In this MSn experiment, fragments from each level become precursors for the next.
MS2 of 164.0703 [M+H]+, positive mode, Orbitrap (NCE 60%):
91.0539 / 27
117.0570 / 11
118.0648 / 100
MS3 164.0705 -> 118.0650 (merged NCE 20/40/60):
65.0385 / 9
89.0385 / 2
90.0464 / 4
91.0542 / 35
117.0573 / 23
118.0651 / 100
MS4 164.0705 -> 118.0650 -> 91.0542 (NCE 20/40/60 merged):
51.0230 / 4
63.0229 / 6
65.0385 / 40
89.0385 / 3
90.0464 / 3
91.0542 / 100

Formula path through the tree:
C9H10NO2+ -(CH2O2)-> C8H8N+ -(CHN)-> C7H7+
1. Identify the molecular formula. C9H9NO2
2. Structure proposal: O=C(O)C1Cc2ccncc2C1
